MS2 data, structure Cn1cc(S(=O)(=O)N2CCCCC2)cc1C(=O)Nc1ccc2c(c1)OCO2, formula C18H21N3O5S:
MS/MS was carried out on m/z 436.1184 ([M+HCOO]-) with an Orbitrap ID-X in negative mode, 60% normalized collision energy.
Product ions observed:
strong (>30%): 134.024 [C7H4NO2-] 148.044 [C5H10NO2S-] 227.086 [C10H15N2O2S-]
medium (5-30%): 63.962 [O2S-] 64.970 [HO2S-] 94.029 [C5H4NO-] 132.009 [C7H2NO2-] 141.996 [C5H4NO2S-] 143.004 [C5H5NO2S-] 144.012 [C5H6NO2S-] 271.076 361.112
weak (<5%): 44.998 [CHO2-] 81.022 106.029 [C6H4NO-] 107.037 [C6H5NO-] 159.023 [C5H7N2O2S-] 162.020 [C8H4NO3-] 213.067 [C12H9N2O2-] 214.075
